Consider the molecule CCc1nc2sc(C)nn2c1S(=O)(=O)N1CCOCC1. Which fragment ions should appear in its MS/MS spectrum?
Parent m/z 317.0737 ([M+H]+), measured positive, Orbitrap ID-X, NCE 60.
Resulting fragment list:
56.0492/238
67.0413/143
68.0491/97
69.0569/75
82.0522/88
86.0055/273
86.0597/222
98.0055/425
99.0008/87
99.0133/583
100.0212/170
125.0164/304
126.0242/999
127.0321/247
130.0317/69
134.0266/95
152.0273/169
166.0431/345
167.0509/65
168.0587/337
